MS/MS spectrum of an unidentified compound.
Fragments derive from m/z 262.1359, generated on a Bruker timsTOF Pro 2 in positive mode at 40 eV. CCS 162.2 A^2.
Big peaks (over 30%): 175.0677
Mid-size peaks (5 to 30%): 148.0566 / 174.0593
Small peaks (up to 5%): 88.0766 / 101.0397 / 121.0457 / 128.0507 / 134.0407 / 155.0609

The [M+H]+ assignment implies a neutral mass of 262.1359 - 1.0073 = 261.1286 Da.
Formula: C14H16FN3O, +3.4 ppm, RDBE 8 (one of 12 candidates at 10 ppm).
Fragment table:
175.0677 C10H8FN2+, loss of C4H9NO
174.0593 C10H7FN2+, loss of C4H10NO
148.0566 C9H7FN+, loss of C5H10N2O
Annotated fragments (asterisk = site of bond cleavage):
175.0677 *C(c1ccc(F)cc1)c1ncc[nH]1
174.0593 *C(c1ccc(F)cc1)c1ncc[nH]1
Match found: C14H16FN3O / CCCC(=O)NC(c1ccc(F)cc1)c1ncc[nH]1
